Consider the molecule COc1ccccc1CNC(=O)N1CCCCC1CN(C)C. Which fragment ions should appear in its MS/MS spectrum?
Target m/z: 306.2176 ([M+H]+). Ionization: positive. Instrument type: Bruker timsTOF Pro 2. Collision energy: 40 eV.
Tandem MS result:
30-100% | 91.054	98.097	121.065
5-30% | 93.070	143.155
0-5% | 169.134	261.160
Collision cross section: 174.3
